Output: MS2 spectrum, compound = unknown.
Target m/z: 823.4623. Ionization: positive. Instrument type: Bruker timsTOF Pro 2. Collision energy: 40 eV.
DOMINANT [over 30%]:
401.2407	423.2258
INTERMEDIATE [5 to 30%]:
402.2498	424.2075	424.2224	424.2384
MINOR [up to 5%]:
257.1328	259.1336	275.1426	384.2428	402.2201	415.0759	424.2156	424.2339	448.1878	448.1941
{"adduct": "[2M+Na]+", "fragments": "423.2258 C23H32N2NaO4+", "formula": "C23H32N2O4", "groups": "amide; alcohol; benzene ring; pyrrolidine; furan", "smiles": "CCc1oc2ccccc2c1C(=O)NC1CN(C(=O)C(C)C(CC)CC)CC1O"}
